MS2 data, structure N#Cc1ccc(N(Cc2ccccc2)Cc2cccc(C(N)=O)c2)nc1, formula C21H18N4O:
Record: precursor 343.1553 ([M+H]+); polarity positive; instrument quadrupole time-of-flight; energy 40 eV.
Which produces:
m/z 91.055,100 / 106.066,6 / 119.050,6 / 134.061,32.
